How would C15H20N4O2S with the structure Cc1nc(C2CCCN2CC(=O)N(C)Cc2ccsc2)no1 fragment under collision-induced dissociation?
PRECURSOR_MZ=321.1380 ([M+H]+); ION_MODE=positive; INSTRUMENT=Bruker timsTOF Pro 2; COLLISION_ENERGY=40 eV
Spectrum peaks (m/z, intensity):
moz = 237.1057; height = 17; id = C12H17N2OS+ | moz = 166.0980; height = 23; id = C8H12N3O+ | moz = 139.0873; height = 5; id = C7H11N2O+ | moz = 124.0871; height = 5; id = C6H10N3+ | moz = 97.0109; height = 66; id = C5H5S+ | moz = 84.0809; height = 7; id = C5H10N+ | moz = 82.0653; height = 100; id = C5H8N+ | moz = 70.0654; height = 14; id = C4H8N+.
